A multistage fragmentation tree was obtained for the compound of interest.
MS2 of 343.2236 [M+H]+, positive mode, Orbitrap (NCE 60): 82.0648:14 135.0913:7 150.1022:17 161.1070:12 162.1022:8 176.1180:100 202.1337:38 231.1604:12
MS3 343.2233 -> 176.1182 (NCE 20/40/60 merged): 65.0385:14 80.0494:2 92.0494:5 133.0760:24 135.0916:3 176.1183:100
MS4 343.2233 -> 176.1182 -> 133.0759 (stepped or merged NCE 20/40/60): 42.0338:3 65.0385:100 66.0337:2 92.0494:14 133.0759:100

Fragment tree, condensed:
C18H27N6O+ -(C8H13N3O)-> C10H14N3+ -(C2H5N)-> C8H9N2+
{"formula": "C18H26N6O", "smiles": "Cc1nc2c(c(N3CCN(Cc4nc(C(C)C)no4)CC3)n1)CCC2"}
